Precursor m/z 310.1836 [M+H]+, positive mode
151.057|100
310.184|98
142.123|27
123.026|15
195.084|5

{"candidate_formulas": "C17H27NO2S (+0.2 ppm), C15H21F2N5 (-0.6 ppm), C12H28ClN5S (+3.0 ppm), C12H22F3N5O (-4.3 ppm); 8 CHNOPSFCl formulas within 5 ppm", "formula": "C17H27NO2S", "precursor_ion": "C17H28NO2S+", "fragments": "195.084 C11H15OS+; 151.057 C9H11S+; 142.123 C8H16NO+; 123.026 C7H7S+", "groups": "tertiary amine, thioether, benzene ring, morpholine", "smiles": "Cc1ccc(SCCOCCN2CC(C)OC(C)C2)cc1", "instrument": "Orbitrap ID-X", "collision_energy": "20% (normalized)"}
